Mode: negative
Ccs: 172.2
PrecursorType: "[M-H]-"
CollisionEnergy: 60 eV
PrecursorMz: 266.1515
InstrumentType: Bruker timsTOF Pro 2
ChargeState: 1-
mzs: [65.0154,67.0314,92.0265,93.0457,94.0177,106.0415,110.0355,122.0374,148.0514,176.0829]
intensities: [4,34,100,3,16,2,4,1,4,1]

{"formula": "C13H21N3O3", "name": "N-[(3-ethoxy-1-hydroxy-2,2-dimethylcyclobutyl)methyl]-1H-pyrazole-4-carboxamide", "smiles": "CCOC1CC(O)(CNC(=O)c2cn[nH]c2)C1(C)C"}
